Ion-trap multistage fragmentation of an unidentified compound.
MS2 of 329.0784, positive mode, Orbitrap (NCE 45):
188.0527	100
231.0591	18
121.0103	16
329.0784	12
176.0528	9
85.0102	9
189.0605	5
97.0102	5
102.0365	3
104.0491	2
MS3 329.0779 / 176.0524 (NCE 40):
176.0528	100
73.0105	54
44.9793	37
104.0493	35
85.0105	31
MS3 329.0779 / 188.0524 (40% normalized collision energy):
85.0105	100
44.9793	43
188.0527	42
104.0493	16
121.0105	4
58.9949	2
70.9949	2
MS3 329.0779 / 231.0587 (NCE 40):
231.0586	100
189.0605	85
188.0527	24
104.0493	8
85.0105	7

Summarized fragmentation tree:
C17H17N2OS2+, minus C7H7NOS gives C10H10NS+
C17H17N2OS2+, minus C6H7NOS gives C11H10NS+
C17H17N2OS2+, minus C5H6S gives C12H11N2OS+
What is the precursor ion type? [M+H]+
What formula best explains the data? C17H16N2OS2
Compound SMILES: Cc1nc(-c2ccccc2)sc1CNC(=O)Cc1cccs1
